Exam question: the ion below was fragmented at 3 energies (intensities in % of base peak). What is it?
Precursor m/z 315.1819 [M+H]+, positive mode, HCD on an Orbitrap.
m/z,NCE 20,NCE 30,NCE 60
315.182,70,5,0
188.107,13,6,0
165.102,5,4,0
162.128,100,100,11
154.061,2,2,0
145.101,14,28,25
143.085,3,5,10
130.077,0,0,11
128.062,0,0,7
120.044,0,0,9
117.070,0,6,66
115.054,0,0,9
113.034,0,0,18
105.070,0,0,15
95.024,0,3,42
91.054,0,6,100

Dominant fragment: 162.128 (C11H16N+) at low energy, 91.054 (C7H7+) at high energy.
Identify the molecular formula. C17H22N4O2. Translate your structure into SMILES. COc1nn(C)cc1NC(=O)N1CCC(Cc2ccccc2)C1.
